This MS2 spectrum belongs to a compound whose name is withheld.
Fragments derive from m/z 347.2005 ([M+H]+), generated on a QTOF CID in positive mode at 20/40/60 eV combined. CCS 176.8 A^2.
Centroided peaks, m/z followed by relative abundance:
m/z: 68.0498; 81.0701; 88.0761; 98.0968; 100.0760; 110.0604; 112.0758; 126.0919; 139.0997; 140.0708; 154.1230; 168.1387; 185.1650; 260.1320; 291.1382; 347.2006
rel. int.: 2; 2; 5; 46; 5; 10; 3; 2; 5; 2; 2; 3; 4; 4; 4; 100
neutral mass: 346.1926
precursor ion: C16H31N2O4S+
fragments: 291.1382 C12H23N2O4S+, 260.1320 C12H22NO3S+, 185.1650 C10H21N2O+, 139.0997 C8H13NO+, 110.0604 C6H8NO+, 100.0760 C5H10NO+, 98.0968 C6H12N+, 88.0761 C4H10NO+
neutral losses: C4H8 (butene) to 291.1382, C4H9NO (morpholine) to 260.1320
diagnostic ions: 100.0760 = methylene-morpholinium
formula: C16H30N2O4S
rdbe: 3
groups: amide; tertiary amine; morpholine; pyrrolidine
smiles: CCC1CN(C(=O)CS(=O)(=O)CC(C)C)CC1N1CCOCC1
